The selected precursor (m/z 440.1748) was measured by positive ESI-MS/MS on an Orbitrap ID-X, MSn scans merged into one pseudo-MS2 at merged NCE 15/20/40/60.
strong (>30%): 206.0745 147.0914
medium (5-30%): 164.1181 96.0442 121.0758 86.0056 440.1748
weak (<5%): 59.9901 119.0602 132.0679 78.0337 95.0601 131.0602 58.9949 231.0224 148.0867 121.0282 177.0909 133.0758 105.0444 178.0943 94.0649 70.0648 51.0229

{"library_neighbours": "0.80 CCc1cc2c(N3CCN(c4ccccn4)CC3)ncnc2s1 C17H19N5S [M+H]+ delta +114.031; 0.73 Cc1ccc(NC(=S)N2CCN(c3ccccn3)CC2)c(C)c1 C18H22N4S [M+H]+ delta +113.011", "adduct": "[M+H]+", "candidate_formulas": "C22H25N5O3S (-0.7 ppm), C17H26ClN9OS (+1.3 ppm), C12H30ClN5O10 (-1.4 ppm), C20H32Cl2FNO4 (-3.9 ppm), C14H32ClF2N5O2S2 (+4.8 ppm); 91 CHNOPSFCl formulas within 5 ppm", "formula": "C22H25N5O3S", "precursor_ion": "C22H26N5O3S+", "fragments": "206.0745 C10H12N3S+, 164.1181 C9H14N3+, 147.0914 C9H11N2+, 121.0758 C7H9N2+, 86.0056 C3H4NS+", "smiles": "CCOC(=O)c1[nH]c2ccc(OC)cc2c1NC(=S)N1CCN(c2ccccn2)CC1", "name": "ETHYL 5-METHOXY-3-{[4-(PYRIDIN-2-YL)PIPERAZINE-1-CARBOTHIOYL]AMINO}-1H-INDOLE-2-CARBOXYLATE"}
